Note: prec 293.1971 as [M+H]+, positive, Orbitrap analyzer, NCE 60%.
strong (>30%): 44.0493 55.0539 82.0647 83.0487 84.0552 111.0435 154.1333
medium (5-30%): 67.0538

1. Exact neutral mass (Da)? 292.1899
2. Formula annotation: C15H24N4O2
3. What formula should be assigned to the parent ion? C15H25N4O2+
4. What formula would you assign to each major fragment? 154.1333 C8H16N3+, 83.0487 C5H7O+, 44.0493 C2H6N+
5. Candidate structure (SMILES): CC(C)CCn1ccc(NC(=O)C23CNCC2COC3)n1
